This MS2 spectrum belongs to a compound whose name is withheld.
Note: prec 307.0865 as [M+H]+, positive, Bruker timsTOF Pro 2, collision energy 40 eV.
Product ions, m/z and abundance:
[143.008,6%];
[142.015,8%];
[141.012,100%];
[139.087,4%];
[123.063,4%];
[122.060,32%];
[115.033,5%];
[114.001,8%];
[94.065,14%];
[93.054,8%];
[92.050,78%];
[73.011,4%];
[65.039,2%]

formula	C13H14N4O3S
smiles	COc1ncccc1CNC(=O)C(=O)Nc1nc(C)cs1
